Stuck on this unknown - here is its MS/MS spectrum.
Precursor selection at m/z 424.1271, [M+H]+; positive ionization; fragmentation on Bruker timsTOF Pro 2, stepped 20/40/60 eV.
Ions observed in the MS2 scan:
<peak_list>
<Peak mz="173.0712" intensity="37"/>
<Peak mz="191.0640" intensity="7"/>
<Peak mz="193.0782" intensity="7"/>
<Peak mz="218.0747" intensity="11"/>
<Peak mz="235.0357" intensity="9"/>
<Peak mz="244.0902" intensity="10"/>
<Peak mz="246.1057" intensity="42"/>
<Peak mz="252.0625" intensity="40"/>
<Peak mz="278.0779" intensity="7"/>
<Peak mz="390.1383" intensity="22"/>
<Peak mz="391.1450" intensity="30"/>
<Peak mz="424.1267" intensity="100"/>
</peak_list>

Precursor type [M+H]+; M(neutral) = 424.1271 - 1.0073 = 423.1198 Da.
Within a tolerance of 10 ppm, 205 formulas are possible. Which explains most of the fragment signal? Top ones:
C17H24ClF2N3O3S +0.8 ppm, 96%
C13H23ClFN9S2 +1.9 ppm, 96%
C21H21N5OS2 +2.5 ppm, 97%
Fragment-based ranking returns C21H21N5OS2; error = +2.5 ppm, RDBE = 14.
Can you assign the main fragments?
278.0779 C13H16N3S2+, loss of C8H6N2O
252.0625 C11H14N3S2+, loss of C10H8N2O
235.0357 C11H11N2S2+, loss of C10H11N3O
218.0747 C11H12N3S+, loss of C10H10N2OS
173.0712 C10H9N2O+, loss of C11H13N3S2
Substructures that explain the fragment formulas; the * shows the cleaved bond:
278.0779 *C(C)Sc1nc(N)c2c3c(sc2n1)CC(C)CC3
252.0625 *Sc1nc(N)c2c3c(sc2n1)CC(C)CC3
235.0357 *Sc1nc(*)c2c3c(sc2n1)CC(C)CC3
218.0747 *c1nc(N)c2c3c(sc2n1)CC(C)CC3
Answer: C21H21N5OS2, CC1CCc2c(sc3nc(SC(C)c4nc5ccccc5c(=O)[nH]4)nc(N)c23)C1
